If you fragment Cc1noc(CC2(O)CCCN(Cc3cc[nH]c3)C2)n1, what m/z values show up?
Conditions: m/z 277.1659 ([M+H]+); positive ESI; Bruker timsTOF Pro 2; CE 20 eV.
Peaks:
(80.050, 261)
(96.081, 22)
(180.114, 209)
(198.125, 999)
(277.165, 49)
Collision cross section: 163.4
